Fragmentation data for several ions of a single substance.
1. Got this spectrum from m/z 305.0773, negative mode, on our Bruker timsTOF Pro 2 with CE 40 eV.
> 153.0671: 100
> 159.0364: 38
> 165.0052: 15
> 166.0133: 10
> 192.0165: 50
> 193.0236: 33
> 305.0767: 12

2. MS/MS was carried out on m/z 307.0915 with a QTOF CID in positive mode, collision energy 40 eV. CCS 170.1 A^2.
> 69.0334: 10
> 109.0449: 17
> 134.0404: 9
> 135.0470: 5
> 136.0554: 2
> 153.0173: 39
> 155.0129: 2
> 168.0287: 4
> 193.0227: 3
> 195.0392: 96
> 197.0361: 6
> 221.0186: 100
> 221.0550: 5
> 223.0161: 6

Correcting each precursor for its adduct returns 306.0846 from 305.0773 as [M-H]-; 306.0842 from 307.0915 as [M+H]+.
Candidate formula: C15H15FN2O2S. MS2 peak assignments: from the [M+H]+ precursor, 221.0550 C11H10FN2S+, 221.0186 C10H6FN2OS+, 195.0392 C9H8FN2S+, 109.0449 C7H6F+, 69.0334 C4H5O+. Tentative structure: CC1OCCC1C(=O)Nc1ncc(-c2ccc(F)cc2)s1. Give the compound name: N-[5-(4-fluorophenyl)-1,3-thiazol-2-yl]-2-methyloxolane-3-carboxamide.
